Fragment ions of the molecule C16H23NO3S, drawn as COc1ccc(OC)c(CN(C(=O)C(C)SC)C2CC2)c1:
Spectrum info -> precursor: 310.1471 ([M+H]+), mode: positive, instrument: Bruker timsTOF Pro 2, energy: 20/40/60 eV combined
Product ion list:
(151.076,100); (123.081,6); (121.065,62); (106.042,3); (91.054,39); (78.047,13); (77.039,15)
